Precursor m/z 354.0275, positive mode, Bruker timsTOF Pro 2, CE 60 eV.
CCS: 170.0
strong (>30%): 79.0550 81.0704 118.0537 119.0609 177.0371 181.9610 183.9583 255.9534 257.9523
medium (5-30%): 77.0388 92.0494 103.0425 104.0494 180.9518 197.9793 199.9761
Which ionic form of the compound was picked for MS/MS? [M+H]+. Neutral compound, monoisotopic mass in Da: 353.0197. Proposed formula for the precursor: C14H17BrN3OS+. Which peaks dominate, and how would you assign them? 255.9534 C8H7BrN3S+, 81.0704 C6H9+, 79.0550 C6H7+, 77.0388 C6H5+. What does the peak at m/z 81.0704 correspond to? C6H9+. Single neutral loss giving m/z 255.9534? C6H10O. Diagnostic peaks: 77.0388 = phenyl. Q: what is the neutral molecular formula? C14H16BrN3OS. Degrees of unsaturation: 8. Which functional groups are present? thioether; benzene ring; aryl bromide. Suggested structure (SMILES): Brc1ccccc1-c1nnc(SCC2CCCCO2)[nH]1.
